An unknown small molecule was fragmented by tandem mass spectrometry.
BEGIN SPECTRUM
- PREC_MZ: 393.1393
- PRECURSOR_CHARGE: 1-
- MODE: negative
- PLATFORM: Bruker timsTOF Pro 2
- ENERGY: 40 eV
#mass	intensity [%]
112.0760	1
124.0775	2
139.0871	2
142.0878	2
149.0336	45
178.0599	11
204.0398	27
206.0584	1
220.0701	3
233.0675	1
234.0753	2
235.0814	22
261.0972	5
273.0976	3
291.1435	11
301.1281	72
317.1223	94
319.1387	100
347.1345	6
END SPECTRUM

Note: [M+HCOO]- assumed; M = 393.1393 - 44.9982 = 348.1411 Da.
Only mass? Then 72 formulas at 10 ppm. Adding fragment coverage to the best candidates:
C14H19F3N4O3 +0.5 ppm, 100%
C15H23F2N2O3P -1.0 ppm, 100%
C12H16N10O3 +1.2 ppm, 100%
C12H24N6O2S2 +2.5 ppm, 100%
C17H18F2N4O2 +3.8 ppm, 100%
Equally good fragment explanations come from C14H19F3N4O3 and C12H16N10O3. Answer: C14H19F3N4O3, with +0.5 ppm error and RDBE 6.
MS2 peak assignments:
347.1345 C14H18F3N4O3-, loss of formic acid from the adduct (CH2O2)
319.1387 C13H18F3N4O2-, loss of C2H2O3
317.1223 C13H16F3N4O2-, loss of C2H4O3
301.1281 C13H16F3N4O-, loss of C2H4O4
291.1435 C12H18F3N4O-, loss of C3H2O4
235.0814 C8H10F3N4O-, loss of C7H10O4
204.0398 C7H5F3N3O-, loss of C8H15NO4
178.0599 C6H7F3N3-, loss of C9H13NO5
149.0336 C5H4F3N2-, loss of C10H16N2O5
Taken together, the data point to FC(F)(F)c1nn(C)cc1CNC(=O)CN1CCCCC(O)C1=O (C14H19F3N4O3).
